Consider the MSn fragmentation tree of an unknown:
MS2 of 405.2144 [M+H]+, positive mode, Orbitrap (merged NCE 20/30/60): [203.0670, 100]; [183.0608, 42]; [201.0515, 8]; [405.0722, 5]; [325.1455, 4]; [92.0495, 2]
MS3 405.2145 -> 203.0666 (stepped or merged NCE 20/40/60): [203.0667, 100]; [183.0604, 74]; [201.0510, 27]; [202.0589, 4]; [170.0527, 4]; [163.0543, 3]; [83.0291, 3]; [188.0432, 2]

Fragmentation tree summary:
C26H27F2N2+ -(C13H18N2)-> C13H9F2+
What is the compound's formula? C26H26F2N2. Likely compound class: Benzenoids > Benzene and substituted derivatives > Diphenylmethanes. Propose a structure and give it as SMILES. c1cc(C(c2ccc(F)cc2)N2CCN(CC=Cc3ccccc3)CC2)ccc1F. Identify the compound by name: flunarizine.
